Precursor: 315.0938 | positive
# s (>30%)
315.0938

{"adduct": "[M+H]+", "candidate_formulas": "C17H12F2N2O2 (-0.5 ppm), C9H16F2N4O4S (+1.6 ppm), C12H24ClO3PS (-2.2 ppm), C12H12F6N2O (+3.6 ppm), C9H19N2O8P (-4.4 ppm); 35 CHNOPSFCl formulas within 5 ppm", "formula": "C17H12F2N2O2", "instrument": "Orbitrap ID-X", "collision_energy": "NCE 20"}
